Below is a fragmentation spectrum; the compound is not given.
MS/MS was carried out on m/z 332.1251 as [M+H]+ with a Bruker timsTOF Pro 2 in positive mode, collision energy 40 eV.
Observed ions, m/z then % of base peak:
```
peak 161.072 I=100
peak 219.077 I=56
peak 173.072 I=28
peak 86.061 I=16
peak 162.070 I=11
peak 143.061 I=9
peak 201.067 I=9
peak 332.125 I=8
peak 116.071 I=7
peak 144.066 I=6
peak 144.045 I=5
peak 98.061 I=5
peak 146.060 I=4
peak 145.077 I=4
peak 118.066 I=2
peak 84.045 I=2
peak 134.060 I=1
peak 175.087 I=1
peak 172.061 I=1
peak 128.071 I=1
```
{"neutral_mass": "331.1168", "precursor_ion": "C16H18N3O5+", "fragments": "201.067 C11H9N2O2+, 173.072 C10H9N2O+, 161.072 C9H9N2O+, 143.061 C9H7N2+, 86.061 C4H8NO+", "formula": "C16H17N3O5", "rdbe": "10", "groups": "carboxylic acid, amide, benzene ring, morpholine, pyrimidine", "smiles": "C1CN(C(=O)Cn2cnc3c(C)cccc3c2=O)C(C(=O)O)CO1", "name": "4-[2-(8-methyl-4-oxo-3,4-dihydroquinazolin-3-yl)acetyl]morpholine-3-carboxylic acid"}
